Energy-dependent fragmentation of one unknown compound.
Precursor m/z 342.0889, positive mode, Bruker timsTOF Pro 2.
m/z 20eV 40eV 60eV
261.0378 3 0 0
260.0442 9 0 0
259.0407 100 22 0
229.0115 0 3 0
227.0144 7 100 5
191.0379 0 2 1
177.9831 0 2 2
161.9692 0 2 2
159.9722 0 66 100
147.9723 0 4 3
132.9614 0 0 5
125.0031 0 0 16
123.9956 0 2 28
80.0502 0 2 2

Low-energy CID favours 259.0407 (C11H13Cl2N2O+), whereas high-energy CID favours 159.9722 (C6H4Cl2N+).
ADDUCT	[M+H]+
FRAGMENTS	259.0407 C11H13Cl2N2O+; 227.0144 C10H9Cl2N2+; 159.9722 C6H4Cl2N+; 123.9956 C6H3ClN+
FORMULA	C14H17Cl2N5O
SMILES	COC1CC(c2nncn2C)N(Cc2ncc(Cl)cc2Cl)C1
